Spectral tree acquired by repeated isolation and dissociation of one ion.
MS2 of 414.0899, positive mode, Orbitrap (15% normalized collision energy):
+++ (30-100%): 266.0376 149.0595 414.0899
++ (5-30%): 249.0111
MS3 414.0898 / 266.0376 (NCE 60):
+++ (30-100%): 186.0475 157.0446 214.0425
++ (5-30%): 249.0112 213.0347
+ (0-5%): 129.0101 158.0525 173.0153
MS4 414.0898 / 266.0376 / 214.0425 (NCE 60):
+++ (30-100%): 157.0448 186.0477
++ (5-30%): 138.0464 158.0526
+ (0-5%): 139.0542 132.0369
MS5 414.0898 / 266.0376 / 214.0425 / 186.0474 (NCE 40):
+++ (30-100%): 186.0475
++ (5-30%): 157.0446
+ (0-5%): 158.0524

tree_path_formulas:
C22H18ClFNO4+, minus C9H8O2 gives C13H10ClFNO2+
- Which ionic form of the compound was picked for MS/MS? [M+H]+
- What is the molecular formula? C22H17ClFNO4
- Chemical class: Benzenoids > Benzene and substituted derivatives > Benzoic acids and derivatives
- Top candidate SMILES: CC(NC(=O)c1cc(Cl)ccc1Oc1ccc(F)cc1)c1ccc(C(=O)O)cc1
